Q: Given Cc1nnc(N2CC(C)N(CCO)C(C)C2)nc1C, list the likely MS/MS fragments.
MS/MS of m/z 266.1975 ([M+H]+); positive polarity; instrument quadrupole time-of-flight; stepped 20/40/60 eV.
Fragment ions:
mz 83.061 abund 32
mz 84.081 abund 68
mz 102.092 abund 164
mz 108.056 abund 30
mz 110.072 abund 37
mz 125.083 abund 47
mz 134.071 abund 47
mz 148.088 abund 77
mz 149.086 abund 93
mz 165.114 abund 1000
mz 205.145 abund 467
mz 207.160 abund 30
mz 266.198 abund 857
CCS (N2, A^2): 165.5
